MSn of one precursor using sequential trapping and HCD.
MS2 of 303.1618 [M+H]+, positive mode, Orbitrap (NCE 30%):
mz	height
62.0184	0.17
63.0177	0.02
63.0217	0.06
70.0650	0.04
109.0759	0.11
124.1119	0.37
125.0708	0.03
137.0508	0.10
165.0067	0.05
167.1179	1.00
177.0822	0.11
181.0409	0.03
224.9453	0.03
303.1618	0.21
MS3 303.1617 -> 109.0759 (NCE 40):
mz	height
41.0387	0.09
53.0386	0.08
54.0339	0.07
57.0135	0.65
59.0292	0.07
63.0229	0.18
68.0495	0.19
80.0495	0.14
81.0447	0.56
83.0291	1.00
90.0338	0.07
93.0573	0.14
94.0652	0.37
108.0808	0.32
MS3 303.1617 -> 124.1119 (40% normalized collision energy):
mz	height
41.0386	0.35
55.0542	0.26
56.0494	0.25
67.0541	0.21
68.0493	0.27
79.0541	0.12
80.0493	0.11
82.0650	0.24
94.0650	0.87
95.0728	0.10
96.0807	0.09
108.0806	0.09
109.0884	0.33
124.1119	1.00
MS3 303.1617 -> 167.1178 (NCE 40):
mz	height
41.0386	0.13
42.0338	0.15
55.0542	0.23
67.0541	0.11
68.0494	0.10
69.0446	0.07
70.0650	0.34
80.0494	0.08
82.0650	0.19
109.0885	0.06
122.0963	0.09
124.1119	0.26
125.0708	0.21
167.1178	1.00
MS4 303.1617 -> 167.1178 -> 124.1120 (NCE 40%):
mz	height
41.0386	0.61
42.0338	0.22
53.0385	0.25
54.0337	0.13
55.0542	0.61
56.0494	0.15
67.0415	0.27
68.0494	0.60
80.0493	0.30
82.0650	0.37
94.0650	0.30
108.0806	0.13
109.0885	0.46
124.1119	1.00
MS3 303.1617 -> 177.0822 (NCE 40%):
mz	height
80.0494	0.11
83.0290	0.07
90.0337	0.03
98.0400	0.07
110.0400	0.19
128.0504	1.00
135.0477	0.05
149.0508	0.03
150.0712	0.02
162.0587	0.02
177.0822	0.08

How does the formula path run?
C16H20FN4O+ -(C10H11FN2O)-> C6H9N2+
C16H20FN4O+ -(C8H6FN3O)-> C8H14N+
C16H20FN4O+ -(C7H5FN2)-> C9H15N2O+ -(CHNO)-> C8H14N+
Question: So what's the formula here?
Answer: C16H19FN4O
Question: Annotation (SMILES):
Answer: CC1CN(C2CC2)CC1NC(=O)c1ncc2c(F)cccn12
